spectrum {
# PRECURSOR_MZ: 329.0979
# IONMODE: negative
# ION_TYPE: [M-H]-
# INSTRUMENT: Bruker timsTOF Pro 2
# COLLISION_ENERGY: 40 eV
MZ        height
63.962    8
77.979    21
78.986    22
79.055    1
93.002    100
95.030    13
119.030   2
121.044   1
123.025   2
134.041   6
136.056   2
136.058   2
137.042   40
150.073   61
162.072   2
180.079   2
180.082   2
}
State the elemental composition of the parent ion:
C14H18FN2O4S-
Key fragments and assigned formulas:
150.073 C9H9FN-, 137.042 C8H6FO-, 93.002 C2H5O2S-
Loss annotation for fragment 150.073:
C5H9NO4S
Determine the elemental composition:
C14H19FN2O4S
Calculate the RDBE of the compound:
6
Does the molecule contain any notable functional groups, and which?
sulfone; urea; benzene ring; morpholine; aryl fluoride
Write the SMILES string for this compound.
CS(=O)(=O)CCNC(=O)N1CCOC(c2cccc(F)c2)C1
